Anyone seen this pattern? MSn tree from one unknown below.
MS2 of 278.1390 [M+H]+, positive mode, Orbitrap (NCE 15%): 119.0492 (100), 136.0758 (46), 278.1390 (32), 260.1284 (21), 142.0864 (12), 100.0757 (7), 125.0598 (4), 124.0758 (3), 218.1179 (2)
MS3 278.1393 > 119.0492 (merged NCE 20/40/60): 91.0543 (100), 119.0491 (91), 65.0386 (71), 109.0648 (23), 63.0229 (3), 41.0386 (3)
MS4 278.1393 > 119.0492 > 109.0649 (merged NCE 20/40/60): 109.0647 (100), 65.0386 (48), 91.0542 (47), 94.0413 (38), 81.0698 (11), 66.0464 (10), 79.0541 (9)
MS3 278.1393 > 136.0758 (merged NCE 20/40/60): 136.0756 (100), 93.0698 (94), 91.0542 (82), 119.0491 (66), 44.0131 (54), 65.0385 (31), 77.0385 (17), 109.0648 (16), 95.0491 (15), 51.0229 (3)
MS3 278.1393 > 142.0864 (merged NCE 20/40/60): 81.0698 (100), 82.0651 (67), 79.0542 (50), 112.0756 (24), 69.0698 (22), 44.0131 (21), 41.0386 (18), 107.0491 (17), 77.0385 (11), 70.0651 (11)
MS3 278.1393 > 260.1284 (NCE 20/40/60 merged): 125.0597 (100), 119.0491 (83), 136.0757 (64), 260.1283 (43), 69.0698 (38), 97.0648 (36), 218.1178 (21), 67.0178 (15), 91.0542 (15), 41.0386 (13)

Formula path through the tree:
C15H20NO4+ -(C7H13NO3)-> C8H7O+
C15H20NO4+ -(C7H10O3)-> C8H10NO+
C15H20NO4+ -(C8H8O2)-> C7H12NO2+
C15H20NO4+ -(H2O)-> C15H18NO3+
FORMULA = C15H19NO4
SMILES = C1(CC(=O)O)(NC(=O)c2ccc(C)cc2)CCOCC1
